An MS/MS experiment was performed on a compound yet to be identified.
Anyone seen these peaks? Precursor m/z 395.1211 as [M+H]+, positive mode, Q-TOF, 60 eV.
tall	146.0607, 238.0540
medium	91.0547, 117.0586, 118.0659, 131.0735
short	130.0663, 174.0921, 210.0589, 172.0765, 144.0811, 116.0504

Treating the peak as [M+H]+ leaves a neutral of 395.1211 - 1.0073 = 394.1138 Da.
Elemental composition C17H22N4O3S2 (+1.2 ppm, RDBE 9), picked from 183 formulas within 10 ppm.
So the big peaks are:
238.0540 C11H12NO3S+, loss of C6H11N3S
146.0607 C9H8NO+, loss of C8H15N3O2S2
131.0735 C9H9N+, loss of C8H14N3O3S2
118.0659 C8H8N+, loss of C9H15N3O3S2
117.0586 C8H7N+, loss of C9H16N3O3S2
91.0547 C7H7+, loss of C10H16N4O3S2
ID: Cc1cc(N2CCCS2(=O)=O)ccc1C(=O)Nc1nnc(C(C)(C)C)s1  FORMULA: C17H22N4O3S2
